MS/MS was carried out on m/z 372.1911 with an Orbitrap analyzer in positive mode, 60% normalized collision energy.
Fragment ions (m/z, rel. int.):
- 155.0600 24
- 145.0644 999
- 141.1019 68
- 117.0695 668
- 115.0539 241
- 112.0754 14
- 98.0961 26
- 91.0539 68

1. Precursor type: [M+H]+
2. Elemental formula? C20H25N3O4
3. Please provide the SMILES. CCC1(CC)NC(=O)N(CC(=O)N(C)C(C)c2cc3ccccc3o2)C1=O
